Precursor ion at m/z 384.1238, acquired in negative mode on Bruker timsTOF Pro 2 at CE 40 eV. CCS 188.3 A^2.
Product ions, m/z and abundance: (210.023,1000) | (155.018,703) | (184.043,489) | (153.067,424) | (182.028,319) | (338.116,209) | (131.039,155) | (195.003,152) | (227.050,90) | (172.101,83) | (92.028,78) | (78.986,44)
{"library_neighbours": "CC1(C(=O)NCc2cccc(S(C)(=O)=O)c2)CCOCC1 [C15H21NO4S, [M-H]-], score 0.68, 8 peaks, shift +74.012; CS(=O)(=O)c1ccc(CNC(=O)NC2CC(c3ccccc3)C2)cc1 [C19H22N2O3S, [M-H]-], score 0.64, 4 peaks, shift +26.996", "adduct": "[M+HCOO]-", "neutral_mass": "339.1253", "formula": "C15H21N3O4S", "fragments": "338.116 C15H20N3O4S-, 227.050 C9H11N2O3S-, 210.023 C9H8NO3S-, 184.043 C8H10NO2S-, 182.028 C8H8NO2S-, 155.018 C7H7O2S-, 153.067 C7H9N2O2-, 131.039 C8H5NO-", "neutral_losses": "CH2O2 (formic acid from the adduct) to 338.116", "groups": "lactam; sulfone; urea; benzene ring", "name": "1-[(3-methanesulfonylphenyl)methyl]-3-(1-methyl-2-oxopiperidin-3-yl)urea", "smiles": "CN1CCCC(NC(=O)NCc2cccc(S(C)(=O)=O)c2)C1=O"}
